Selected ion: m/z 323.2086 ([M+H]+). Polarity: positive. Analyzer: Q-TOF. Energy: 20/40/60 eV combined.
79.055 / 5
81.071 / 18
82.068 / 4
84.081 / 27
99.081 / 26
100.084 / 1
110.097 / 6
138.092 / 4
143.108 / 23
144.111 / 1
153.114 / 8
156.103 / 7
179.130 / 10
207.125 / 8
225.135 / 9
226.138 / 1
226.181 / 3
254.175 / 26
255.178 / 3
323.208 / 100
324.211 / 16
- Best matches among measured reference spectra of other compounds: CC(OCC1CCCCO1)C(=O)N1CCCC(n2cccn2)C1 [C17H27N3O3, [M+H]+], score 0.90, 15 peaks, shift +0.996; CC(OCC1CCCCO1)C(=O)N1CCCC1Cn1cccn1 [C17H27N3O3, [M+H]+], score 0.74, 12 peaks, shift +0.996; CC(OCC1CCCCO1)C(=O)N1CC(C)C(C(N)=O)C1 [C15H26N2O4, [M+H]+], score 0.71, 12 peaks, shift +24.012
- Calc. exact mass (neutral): 322.2005
- Formula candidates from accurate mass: C13H27FN4O4 (-1.0 ppm), C16H26N4O3 (+2.6 ppm), C11H27ClN8O (+5.2 ppm); 17 CHNOPSFCl formulas within 10 ppm
- What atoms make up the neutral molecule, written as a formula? C16H26N4O3
- Any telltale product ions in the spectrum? 84.081 = tetrahydropyridinium (piperidine type)
- In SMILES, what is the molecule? CC(OCC1CCCCO1)C(=O)N1CCCC(n2cncn2)C1
